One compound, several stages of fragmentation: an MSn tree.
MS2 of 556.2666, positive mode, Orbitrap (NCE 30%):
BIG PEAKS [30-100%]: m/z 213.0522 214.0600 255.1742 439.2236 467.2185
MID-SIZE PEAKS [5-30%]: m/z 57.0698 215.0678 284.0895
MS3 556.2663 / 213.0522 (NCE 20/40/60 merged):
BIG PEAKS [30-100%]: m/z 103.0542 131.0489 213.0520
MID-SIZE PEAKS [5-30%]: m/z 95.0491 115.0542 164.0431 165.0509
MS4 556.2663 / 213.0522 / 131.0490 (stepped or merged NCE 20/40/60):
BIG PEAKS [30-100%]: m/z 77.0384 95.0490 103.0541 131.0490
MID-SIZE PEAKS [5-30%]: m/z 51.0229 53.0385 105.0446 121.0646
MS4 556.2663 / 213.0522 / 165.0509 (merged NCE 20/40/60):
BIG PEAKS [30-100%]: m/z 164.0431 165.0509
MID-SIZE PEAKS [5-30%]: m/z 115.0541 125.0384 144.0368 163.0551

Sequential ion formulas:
C32H37F3NO4+, minus C21H29NO3 gives C11H8F3O+, minus C2HF3 gives C9H7O+
C32H37F3NO4+, minus C21H29NO3 gives C11H8F3O+, minus CHFO gives C10H7F2+
- Which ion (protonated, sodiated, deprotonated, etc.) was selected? [M+H]+
- Candidate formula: C32H36F3NO4
- Enter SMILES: Cc1cc(OC(CCC(F)(F)F)c2ccc(C(=O)NCCC(=O)O)cc2)cc(C)c1-c1ccc(C(C)(C)C)cc1
- What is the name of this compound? Adomeglivant
